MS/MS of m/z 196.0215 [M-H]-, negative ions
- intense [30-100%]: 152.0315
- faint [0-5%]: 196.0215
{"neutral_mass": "197.0288", "candidate_formulas": "C9H5F2NO2 (-0.3 ppm), C4H6ClF2N5 (+4.0 ppm)", "formula": "C9H5F2NO2", "groups": "carboxylic acid; benzene ring; indole; aryl fluoride", "smiles": "O=C(O)c1cc2c(F)c(F)ccc2[nH]1", "name": "4,5-DIFLUORO-1H-INDOLE-2-CARBOXYLIC ACID", "instrument": "Orbitrap ID-X", "collision_energy": "20% (normalized)"}
